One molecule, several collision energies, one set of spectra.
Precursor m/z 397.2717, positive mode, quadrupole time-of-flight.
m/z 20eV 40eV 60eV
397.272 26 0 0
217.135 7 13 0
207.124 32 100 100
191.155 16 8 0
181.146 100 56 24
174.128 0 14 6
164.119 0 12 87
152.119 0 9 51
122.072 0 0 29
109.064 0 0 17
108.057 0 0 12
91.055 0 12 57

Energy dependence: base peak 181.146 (C9H17N4+) at low CE -> 207.124 (C10H15N4O+) at high CE.
{"adduct": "[M+H]+", "fragments": "217.135 C13H17N2O+, 207.124 C10H15N4O+, 191.155 C12H19N2+, 181.146 C9H17N4+, 174.128 C12H16N+, 164.119 C9H14N3+, 152.119 C8H14N3+, 122.072 C6H8N3+", "formula": "C22H32N6O", "smiles": "O=C(NCCc1nnc2n1CCCCC2)NC1CCN(Cc2ccccc2)CC1"}
